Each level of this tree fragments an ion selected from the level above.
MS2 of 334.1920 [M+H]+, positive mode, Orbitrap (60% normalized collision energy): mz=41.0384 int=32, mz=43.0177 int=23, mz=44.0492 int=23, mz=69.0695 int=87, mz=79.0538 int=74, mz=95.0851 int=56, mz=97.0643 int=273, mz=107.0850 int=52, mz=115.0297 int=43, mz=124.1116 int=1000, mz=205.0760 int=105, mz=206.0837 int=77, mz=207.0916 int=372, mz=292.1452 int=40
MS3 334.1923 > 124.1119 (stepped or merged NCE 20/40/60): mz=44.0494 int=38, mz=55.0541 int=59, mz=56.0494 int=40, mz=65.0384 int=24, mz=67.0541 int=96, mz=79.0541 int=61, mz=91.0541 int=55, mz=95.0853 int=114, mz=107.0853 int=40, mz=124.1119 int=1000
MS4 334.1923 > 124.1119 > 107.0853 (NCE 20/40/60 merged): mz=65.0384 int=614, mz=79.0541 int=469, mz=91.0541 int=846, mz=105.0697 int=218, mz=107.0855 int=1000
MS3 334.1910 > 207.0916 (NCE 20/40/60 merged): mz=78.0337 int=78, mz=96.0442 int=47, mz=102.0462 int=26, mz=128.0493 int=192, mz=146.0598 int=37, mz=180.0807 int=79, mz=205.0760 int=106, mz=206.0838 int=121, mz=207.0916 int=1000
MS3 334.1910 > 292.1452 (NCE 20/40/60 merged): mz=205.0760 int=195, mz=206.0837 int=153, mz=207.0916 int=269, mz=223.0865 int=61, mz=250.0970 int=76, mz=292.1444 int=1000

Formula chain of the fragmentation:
C18H25FN3O2+ -(C10H11FN2O2)-> C8H14N+ -(H3N)-> C8H11+
C18H25FN3O2+ -(C3H6)-> C15H19FN3O2+
FORMULA: C18H24FN3O2
NAME: 2-{[2-(2,2-dimethylcyclopropanecarbonyl)-octahydrocyclopenta[c]pyrrol-3a-yl]methoxy}-5-fluoropyrimidine
SMILES: CC1(C)CC1C(=O)N1CC2CCCC2(COc2ncc(F)cn2)C1
